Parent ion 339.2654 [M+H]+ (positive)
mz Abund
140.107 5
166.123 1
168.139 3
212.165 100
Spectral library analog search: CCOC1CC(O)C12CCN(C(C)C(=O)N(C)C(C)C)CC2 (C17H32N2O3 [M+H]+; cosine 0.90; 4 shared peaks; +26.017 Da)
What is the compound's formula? C19H34N2O3
Peak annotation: 212.165 C12H22NO2+; 140.107 C8H14NO+
Output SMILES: CCOC1CC(O)C12CCN(C(C)C(=O)N1CCCCCC1)CC2
MS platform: Bruker timsTOF Pro 2
Collision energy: 40 eV
Collision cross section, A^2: 186.8
